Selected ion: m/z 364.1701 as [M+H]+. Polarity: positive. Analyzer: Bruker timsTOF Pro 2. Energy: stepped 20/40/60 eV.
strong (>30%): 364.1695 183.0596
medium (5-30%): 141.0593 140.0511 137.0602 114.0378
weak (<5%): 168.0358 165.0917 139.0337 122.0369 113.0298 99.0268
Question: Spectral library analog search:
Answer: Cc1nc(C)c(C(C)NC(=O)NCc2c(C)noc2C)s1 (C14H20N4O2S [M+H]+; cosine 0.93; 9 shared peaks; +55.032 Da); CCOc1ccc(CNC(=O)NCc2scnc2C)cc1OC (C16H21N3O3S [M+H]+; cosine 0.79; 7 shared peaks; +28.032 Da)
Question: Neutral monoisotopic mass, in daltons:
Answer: 363.1617
Question: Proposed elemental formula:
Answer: C18H25N3O3S
Question: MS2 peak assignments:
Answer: 183.0596 C8H11N2OS+, 137.0602 C8H9O2+, 114.0378 C5H8NS+
Question: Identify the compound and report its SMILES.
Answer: CCOc1ccc(CNC(=O)NC(C)c2sc(C)nc2C)cc1OC
Question: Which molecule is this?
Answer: 3-[1-(2,4-dimethyl-1,3-thiazol-5-yl)ethyl]-1-[(4-ethoxy-3-methoxyphenyl)methyl]urea
